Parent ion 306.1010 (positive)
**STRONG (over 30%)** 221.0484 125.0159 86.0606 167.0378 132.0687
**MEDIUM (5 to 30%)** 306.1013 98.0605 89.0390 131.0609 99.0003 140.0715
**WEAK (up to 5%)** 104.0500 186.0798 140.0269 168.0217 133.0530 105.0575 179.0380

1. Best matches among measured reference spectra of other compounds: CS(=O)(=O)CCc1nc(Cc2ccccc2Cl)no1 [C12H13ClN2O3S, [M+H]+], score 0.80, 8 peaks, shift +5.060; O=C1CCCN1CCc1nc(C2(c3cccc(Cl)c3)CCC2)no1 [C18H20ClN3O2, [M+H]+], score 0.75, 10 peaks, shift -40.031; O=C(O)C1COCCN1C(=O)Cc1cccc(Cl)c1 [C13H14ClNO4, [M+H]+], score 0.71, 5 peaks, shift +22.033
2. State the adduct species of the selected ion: [M+H]+
3. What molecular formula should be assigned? C15H16ClN3O2
4. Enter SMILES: O=C1CCCN1CCc1nc(Cc2cccc(Cl)c2)no1
5. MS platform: Bruker timsTOF Pro 2
6. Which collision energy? 20/40/60 eV combined
7. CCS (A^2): 166.5
